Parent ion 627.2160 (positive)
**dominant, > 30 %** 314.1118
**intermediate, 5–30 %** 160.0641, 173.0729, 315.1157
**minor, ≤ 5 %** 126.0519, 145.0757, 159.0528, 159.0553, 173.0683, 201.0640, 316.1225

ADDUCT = [2M+H]+
FORMULA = C14H14F3N3O2
NAME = N-methyl-2-[4-(1H-pyrazol-1-yl)phenoxy]-N-(2,2,2-trifluoroethyl)acetamide
SMILES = FC(F)(F)CN(C)C(=O)COc1ccc(-n2cccn2)cc1
INSTRUMENT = Bruker timsTOF Pro 2
COLLISION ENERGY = stepped 20/40/60 eV
CCS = 225.8
